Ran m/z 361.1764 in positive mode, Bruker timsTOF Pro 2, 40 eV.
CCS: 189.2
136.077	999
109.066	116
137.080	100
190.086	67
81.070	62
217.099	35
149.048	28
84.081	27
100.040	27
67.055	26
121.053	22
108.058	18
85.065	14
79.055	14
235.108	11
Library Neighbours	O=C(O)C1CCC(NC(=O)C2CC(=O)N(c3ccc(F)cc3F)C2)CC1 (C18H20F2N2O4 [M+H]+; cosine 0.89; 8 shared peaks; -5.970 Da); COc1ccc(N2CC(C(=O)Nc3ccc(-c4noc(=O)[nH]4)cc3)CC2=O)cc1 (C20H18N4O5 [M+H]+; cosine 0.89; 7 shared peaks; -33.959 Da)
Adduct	[M+H]+
Formula	C19H24N2O5
Fragments	217.099 C12H13N2O2+; 190.086 C11H12NO2+; 136.077 C8H10NO+; 109.066 C7H9O+; 81.070 C6H9+
Smiles	COc1ccc(N2CC(C(=O)NC3(CC(=O)O)CCCC3)CC2=O)cc1
